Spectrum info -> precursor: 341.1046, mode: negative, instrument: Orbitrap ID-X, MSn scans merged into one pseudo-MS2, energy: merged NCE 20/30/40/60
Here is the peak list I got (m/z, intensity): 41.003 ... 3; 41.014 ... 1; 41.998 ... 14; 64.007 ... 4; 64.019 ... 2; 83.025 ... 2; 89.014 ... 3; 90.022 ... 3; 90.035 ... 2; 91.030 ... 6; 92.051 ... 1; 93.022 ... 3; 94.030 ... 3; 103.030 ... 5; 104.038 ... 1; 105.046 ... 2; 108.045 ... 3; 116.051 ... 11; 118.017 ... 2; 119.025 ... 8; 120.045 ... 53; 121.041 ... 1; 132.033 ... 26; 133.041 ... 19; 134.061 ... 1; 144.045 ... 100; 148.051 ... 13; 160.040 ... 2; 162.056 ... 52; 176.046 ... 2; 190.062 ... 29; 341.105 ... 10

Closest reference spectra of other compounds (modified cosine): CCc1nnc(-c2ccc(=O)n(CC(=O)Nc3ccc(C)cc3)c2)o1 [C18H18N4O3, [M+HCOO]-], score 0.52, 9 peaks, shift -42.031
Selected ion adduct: [M-H]-
Which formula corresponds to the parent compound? C17H15FN4O3
Precursor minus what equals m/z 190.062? C8H6FNO
Diagnostic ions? 41.998 = cyanate
Best-matching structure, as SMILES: Cc1ccc(F)c(NC(=O)Cn2cc(-c3nnc(C)o3)ccc2=O)c1
Proposed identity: N-(2-FLUORO-5-METHYLPHENYL)-2-[5-(5-METHYL-1,3,4-OXADIAZOL-2-YL)-2-OXO-1,2-DIHYDROPYRIDIN-1-YL]ACETAMIDE
